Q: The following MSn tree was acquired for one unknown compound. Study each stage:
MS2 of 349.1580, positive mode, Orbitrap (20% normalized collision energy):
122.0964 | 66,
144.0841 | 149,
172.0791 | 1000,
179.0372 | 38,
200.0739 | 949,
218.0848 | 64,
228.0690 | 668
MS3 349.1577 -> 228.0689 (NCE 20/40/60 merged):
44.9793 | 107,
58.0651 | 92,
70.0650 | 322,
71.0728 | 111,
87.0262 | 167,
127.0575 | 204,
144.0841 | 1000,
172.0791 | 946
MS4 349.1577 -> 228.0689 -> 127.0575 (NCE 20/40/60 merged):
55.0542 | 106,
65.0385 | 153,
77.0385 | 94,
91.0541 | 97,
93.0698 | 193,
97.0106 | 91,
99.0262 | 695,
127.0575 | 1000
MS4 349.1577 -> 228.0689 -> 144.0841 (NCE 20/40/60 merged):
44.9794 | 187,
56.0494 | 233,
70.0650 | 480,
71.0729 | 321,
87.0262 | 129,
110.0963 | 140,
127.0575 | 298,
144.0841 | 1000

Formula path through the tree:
C18H25N2O3S+ -(C8H11N)-> C10H14NO3S+ -(C3H3NO3)-> C7H11S+
C18H25N2O3S+ -(C8H11N)-> C10H14NO3S+ -(C3O3)-> C7H14NS+
{"adduct": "[M+H]+", "formula": "C18H24N2O3S", "smiles": "CCC1SC(CC)C(=O)N(CC(=O)Nc2cccc(C)c2C)C1=O"}
